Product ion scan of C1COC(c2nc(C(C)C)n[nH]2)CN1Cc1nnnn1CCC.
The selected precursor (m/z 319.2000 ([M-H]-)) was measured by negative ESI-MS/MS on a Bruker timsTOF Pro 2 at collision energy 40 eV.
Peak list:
mz,intensity,formula
81.045,4,C4H5N2-
83.061,77,
120.057,4,C6H6N3-
121.063,4,
136.088,100,C7H10N3-
138.064,4,
138.068,8,C6H8N3O-
163.099,8,C8H11N4-
195.124,3,C9H15N4O-
Ion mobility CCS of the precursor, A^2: 184.7
